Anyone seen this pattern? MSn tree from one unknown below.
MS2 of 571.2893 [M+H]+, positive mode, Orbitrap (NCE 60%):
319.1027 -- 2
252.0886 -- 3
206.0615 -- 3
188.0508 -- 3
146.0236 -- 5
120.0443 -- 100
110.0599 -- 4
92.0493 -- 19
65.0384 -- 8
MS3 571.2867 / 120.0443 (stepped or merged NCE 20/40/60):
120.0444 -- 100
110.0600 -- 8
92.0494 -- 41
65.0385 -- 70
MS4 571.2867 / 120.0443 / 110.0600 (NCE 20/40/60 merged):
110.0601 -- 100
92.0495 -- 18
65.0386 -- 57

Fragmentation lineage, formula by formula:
C29H35N10O3+, minus C22H29N9O2 gives C7H6NO+
1. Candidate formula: C29H34N10O3
2. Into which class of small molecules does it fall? Benzenoids > Benzene and substituted derivatives > N-phenylureas
3. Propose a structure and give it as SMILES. CCn1nnc2c(N3CCOCC3)nc(-c3ccc(NC(=O)Nc4ccc(C(=O)N5CCN(C)CC5)cc4)cc3)nc21
